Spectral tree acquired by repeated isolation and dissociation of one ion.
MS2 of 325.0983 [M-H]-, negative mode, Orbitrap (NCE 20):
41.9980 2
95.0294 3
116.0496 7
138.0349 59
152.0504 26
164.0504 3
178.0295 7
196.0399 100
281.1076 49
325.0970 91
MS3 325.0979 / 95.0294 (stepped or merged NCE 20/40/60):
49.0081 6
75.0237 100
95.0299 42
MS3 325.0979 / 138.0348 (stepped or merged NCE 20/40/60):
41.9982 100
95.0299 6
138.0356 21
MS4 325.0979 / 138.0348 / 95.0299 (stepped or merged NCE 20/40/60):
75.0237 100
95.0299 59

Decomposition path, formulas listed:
C18H14FN2O3-, minus C12H10N2O3 gives C6H4F-
C18H14FN2O3-, minus C8H10FNO3 gives C10H4N-
Question: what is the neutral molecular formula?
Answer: C18H15FN2O3
Question: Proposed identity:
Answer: 2-[(4-fluorobenzoyl)amino]-3-(1H-indol-3-yl)propanoic acid
Question: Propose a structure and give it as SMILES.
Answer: O=C(NC(Cc1c[nH]c2ccccc12)C(=O)O)c1ccc(F)cc1
